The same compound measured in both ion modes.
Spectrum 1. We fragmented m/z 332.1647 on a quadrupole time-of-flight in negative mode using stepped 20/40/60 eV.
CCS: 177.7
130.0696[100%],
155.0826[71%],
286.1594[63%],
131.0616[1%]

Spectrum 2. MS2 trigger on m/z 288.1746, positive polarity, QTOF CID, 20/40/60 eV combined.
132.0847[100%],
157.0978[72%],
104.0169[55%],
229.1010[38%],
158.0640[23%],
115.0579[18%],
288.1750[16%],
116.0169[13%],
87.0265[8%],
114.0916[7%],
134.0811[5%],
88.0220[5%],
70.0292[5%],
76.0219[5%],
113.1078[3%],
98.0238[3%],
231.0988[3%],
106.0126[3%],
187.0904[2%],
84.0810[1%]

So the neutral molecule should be 287.1665 from 332.1647 as [M+HCOO]-, 287.1673 from 288.1746 as [M+H]+.
Question: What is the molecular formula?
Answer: C13H25N3O2S
Question: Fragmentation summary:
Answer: from the [M+HCOO]- precursor, 286.1594 C13H24N3O2S-; 155.0826 C7H11N2O2-; 130.0696 C6H12NS-
Question: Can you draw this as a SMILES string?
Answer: CCCNC(=O)CCNC(=O)N1CCSCCC1C
